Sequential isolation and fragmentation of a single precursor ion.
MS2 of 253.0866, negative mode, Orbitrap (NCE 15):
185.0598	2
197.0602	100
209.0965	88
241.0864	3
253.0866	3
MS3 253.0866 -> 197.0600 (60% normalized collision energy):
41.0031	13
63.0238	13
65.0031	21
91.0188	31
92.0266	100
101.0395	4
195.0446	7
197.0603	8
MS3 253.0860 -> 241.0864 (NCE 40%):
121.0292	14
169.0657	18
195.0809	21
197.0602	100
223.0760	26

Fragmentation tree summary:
C16H13O3- -(C3H4O)-> C13H9O2-
C16H13O3- -(C)-> C15H13O3-
Adduct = [M-H]-
Formula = C16H14O3
Smiles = CC(C(=O)O)c1cccc(C(=O)c2ccccc2)c1
